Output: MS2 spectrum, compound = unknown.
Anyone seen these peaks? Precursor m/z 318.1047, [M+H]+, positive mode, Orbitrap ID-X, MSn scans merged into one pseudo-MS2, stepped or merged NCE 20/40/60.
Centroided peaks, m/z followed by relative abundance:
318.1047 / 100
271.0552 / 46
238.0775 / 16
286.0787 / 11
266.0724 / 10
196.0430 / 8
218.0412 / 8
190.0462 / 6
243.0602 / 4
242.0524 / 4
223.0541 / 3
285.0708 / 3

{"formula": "C16H13F2N3O2", "groups": "ester, methoxy, aniline nitrogen, benzene ring, imidazole, aryl fluoride", "name": "methyl 4-fluoro-5-((2-fluorophenyl)amino)-1-methyl-1H-benzo[d]imidazole-6-carboxylate", "smiles": "n1(C)cnc2c(F)c(Nc3ccccc3F)c(C(=O)OC)cc21"}
